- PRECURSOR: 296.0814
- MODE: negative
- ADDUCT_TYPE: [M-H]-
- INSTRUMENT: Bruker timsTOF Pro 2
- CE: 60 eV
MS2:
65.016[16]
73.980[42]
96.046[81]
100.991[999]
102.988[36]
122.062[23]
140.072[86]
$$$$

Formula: C13H16ClN3O3
Groups: carboxylic acid; amide; pyrrolidine; pyrazole; aryl chloride
Smiles: O=C(O)C1CC2CCC1N2C(=O)CCn1cc(Cl)cn1
